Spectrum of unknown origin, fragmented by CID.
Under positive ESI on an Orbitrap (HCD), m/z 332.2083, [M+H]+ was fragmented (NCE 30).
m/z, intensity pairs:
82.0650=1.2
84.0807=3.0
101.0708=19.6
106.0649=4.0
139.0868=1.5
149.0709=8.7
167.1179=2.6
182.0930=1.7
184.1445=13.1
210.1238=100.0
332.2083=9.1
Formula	C17H25N5O2
Smiles	Cc1ncccc1CNC(=O)N1CCC(N2CCCNC2=O)CC1
